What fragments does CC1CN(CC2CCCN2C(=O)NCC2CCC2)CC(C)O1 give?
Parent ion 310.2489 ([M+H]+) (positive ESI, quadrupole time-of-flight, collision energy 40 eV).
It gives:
84.081 (999, C5H10N+), 112.077 (21, C6H10NO+), 116.107 (38, C6H14NO+), 127.088 (475, C6H11N2O+), 167.118 (26, C9H15N2O+), 195.151 (666, C11H19N2O+), 199.181 (61, C11H23N2O+), 225.161 (27, C12H21N2O2+)
Ion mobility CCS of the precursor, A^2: 180.8
